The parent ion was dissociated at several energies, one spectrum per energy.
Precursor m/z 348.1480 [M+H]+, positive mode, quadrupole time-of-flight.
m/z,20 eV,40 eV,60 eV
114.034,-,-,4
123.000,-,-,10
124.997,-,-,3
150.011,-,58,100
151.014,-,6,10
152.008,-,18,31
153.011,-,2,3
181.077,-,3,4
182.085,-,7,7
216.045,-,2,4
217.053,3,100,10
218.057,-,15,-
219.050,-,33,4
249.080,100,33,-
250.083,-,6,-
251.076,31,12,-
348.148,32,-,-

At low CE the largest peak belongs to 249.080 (C13H14ClN2O+); by high CE, 150.011 (C8H5ClN+) is largest.
Question: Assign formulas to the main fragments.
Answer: 249.080 C13H14ClN2O+, 217.053 C12H10ClN2+, 150.011 C8H5ClN+, 123.000 C7H4Cl+
Question: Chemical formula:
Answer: C18H22ClN3O2
Question: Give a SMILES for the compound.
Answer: COC1CC(C(=O)N2CCCC2)N(Cc2ccc(Cl)cc2C#N)C1
Question: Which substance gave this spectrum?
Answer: 5-chloro-2-{[(2S,4S)-4-methoxy-2-(pyrrolidine-1-carbonyl)pyrrolidin-1-yl]methyl}benzonitrile
